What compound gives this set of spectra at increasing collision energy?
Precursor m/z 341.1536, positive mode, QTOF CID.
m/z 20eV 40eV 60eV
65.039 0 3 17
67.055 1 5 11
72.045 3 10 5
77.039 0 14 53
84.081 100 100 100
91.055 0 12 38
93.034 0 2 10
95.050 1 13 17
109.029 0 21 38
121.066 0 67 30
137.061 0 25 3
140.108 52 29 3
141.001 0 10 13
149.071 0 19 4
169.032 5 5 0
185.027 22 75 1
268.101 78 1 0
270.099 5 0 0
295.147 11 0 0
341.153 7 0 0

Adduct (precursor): [M+H]+
Assigned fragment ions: 295.147 C15H23N2O2S+; 268.101 C13H18NO3S+; 185.027 C8H9O3S+; 141.001 C6H5O2S+; 140.108 C8H14NO+; 121.066 C8H9O+; 95.050 C6H7O+; 91.055 C7H7+
Neutral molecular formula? C16H24N2O4S
Putative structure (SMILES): CCNC(=O)C1(NS(=O)(=O)c2ccc(OCC)cc2)CCCC1
